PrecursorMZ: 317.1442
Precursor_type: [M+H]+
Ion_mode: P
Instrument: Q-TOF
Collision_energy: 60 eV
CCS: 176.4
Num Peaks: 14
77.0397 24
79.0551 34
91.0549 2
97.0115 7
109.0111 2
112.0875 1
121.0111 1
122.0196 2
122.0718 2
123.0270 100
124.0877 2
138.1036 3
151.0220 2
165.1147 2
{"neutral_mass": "316.1358", "fragments": "123.0270 C7H7S+, 97.0115 C5H5S+", "formula": "C16H20N4OS", "groups": "amide, thiophene", "smiles": "CC(C)c1nnc2n1CCN(C(=O)c1sccc1C1CC1)C2", "name": "7-(3-cyclopropylthiophene-2-carbonyl)-3-(propan-2-yl)-5H,6H,7H,8H-[1,2,4]triazolo[4,3-a]pyrazine"}
